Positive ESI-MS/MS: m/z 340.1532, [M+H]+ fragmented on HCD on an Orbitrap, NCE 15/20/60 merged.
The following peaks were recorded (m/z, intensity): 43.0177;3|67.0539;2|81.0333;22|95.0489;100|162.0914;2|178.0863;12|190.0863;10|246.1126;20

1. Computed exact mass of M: 339.1471
2. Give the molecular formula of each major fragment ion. 246.1126 C14H16NO3+, 190.0863 C11H12NO2+, 178.0863 C10H12NO2+, 95.0489 C6H7O+, 81.0333 C5H5O+
3. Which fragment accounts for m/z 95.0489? C6H7O+
4. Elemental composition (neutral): C20H21NO4
5. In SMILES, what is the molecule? Cc1cccc(OCC(=O)N(Cc2ccco2)Cc2ccc(C)o2)c1
